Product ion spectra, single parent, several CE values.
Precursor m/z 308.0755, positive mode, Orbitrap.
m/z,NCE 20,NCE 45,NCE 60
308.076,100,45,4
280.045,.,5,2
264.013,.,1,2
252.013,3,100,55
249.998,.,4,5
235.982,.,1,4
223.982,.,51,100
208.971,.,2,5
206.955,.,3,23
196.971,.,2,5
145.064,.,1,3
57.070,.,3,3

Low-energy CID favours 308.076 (C14H19BrN3+), whereas high-energy CID favours 223.982 (C8H7BrN3+).
Adduct: [M+H]+
Fragments: 252.013 C10H11BrN3+, 223.982 C8H7BrN3+, 206.955 C8H4BrN2+
Formula: C14H18BrN3
Smiles: CCCCN(CC)c1ncnc2ccc(Br)cc12
